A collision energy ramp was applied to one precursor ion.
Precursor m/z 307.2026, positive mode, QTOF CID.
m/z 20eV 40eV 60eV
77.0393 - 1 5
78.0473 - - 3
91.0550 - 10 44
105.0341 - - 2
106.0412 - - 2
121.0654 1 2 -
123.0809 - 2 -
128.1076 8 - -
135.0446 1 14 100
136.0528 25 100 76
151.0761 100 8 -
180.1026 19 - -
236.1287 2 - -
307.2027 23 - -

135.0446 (C8H7O2+) becomes the base peak at high energy, while 151.0761 (C9H11O2+) holds that role at low energy.
{"adduct": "[M+H]+", "fragments": "180.1026 C10H14NO2+, 151.0761 C9H11O2+, 136.0528 C8H8O2+, 135.0446 C8H7O2+, 91.0550 C7H7+", "formula": "C17H26N2O3", "smiles": "COc1cccc(CNCC2CN(C3CC3)CCO2)c1OC"}
